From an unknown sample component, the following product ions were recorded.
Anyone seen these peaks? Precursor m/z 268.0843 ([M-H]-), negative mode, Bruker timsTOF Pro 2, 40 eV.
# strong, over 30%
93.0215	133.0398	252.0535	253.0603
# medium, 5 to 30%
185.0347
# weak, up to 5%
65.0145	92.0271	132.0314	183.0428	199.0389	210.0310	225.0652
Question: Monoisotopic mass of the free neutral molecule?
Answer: 269.0913
Question: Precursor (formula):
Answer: C13H10N5O2-
Question: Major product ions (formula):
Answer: 252.0535 C12H6N5O2-
Question: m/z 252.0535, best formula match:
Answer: C12H6N5O2-
Question: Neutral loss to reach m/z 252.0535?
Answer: CH4
Question: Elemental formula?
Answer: C13H11N5O2
Question: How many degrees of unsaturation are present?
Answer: 11
Question: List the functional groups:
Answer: amide; methoxy; benzene ring; pyrimidine
Question: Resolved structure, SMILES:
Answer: COc1ccc(C(=O)Nc2ccnc3ncnn23)cc1
Question: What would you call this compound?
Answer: 4-methoxy-N-{[1,2,4]triazolo[1,5-a]pyrimidin-7-yl}benzamide
